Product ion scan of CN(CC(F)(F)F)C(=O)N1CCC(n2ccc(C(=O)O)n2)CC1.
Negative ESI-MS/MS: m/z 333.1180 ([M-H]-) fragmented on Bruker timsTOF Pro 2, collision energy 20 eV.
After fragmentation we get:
up to 5%: [176.0625, 251.0128]
5 to 30%: [249.1171]
over 30%: [229.1080 [C12H13N4O-], 269.1221 [C12H15F2N4O-], 333.1169 [C13H16F3N4O3-]]
Collision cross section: 184.8
